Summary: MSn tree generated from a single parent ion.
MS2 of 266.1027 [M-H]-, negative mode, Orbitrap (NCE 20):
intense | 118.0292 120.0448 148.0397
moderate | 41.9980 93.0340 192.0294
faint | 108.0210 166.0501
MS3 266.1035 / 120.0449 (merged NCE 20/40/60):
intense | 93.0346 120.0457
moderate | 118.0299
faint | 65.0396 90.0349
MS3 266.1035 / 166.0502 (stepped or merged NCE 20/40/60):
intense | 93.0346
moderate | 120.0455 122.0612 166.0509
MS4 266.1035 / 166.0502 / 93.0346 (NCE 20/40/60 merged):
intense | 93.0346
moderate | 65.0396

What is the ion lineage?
C13H16NO5-, minus C6H10O4 gives C7H6NO-
C13H16NO5-, minus C5H8O2 gives C8H8NO3-, minus C2H3NO2 gives C6H5O-
{"formula": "C13H17NO5", "smiles": "CC(C)(C)OC(=O)NC(C(=O)O)c1ccc(O)cc1"}
